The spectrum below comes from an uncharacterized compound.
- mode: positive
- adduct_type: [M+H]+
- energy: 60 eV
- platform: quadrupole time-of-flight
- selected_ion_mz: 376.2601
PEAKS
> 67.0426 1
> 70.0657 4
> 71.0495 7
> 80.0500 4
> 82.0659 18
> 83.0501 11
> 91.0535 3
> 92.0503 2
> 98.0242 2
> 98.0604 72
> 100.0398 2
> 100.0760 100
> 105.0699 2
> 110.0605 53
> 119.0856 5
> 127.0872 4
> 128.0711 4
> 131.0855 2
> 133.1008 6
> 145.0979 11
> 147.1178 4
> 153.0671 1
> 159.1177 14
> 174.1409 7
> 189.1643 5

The [M+H]+ assignment implies a neutral mass of 376.2601 - 1.0073 = 375.2528 Da.
Only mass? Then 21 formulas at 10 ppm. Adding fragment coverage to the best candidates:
C21H33N3O3 +1.7 ppm, 99%
C15H34N7O2P +4.4 ppm, 94%
C14H30FN9O2 +5.8 ppm, 95%
C17H29N9O +8.8 ppm, 93%
Fragment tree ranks C21H33N3O3 first (+1.7 ppm, RDBE 7).
Product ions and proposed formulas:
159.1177 C12H15+, loss of C9H19N3O3
145.0979 C6H13N2O2+, loss of C15H21NO
110.0605 C6H8NO+, loss of C15H26N2O2
100.0760 C5H10NO+, loss of C16H24N2O2
98.0604 C5H8NO+, loss of C16H26N2O2
83.0501 C5H7O+, loss of C16H27N3O2
82.0659 C5H8N+, loss of C16H26N2O3
Putative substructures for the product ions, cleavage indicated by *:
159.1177 *c1c(C)cc(C(C)(C)C)cc1C
145.0979 *N1CCC(O)(C(N)=O)CC1
100.0760 *N1CCC(*)(O)CC1
98.0604 *N1CCC(*)(O)CC1
The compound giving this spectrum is N1-[2-(4-tert-butyl-2,6-dimethylphenyl)ethyl]-4-hydroxypiperidine-1,4-dicarboxamide, C21H33N3O3, SMILES Cc1cc(C(C)(C)C)cc(C)c1CCNC(=O)N1CCC(O)(C(N)=O)CC1.
